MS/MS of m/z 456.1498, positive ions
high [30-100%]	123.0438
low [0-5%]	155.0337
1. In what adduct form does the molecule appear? [M+NH4]+
2. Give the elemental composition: C20H22O11
3. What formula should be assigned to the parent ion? C20H26NO11+
4. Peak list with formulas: 155.0337 C7H7O4+, 123.0438 C7H7O2+
5. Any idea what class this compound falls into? Organic oxygen compounds > Organooxygen compounds > Carbohydrates and carbohydrate conjugates
6. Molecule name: Oreganol
7. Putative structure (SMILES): O=C(OCc1ccc(OC2OC(CO)C(O)C(O)C2O)c(O)c1)c1ccc(O)c(O)c1
8. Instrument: Orbitrap ID-X
9. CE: 20% (normalized)
